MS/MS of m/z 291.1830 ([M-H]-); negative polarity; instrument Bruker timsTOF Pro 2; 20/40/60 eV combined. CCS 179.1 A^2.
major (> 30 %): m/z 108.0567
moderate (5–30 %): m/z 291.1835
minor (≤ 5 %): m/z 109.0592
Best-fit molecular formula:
C15H24N4O2
Give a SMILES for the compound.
Cc1nnccc1NC(=O)NCCC1CCC(C)(C)CO1
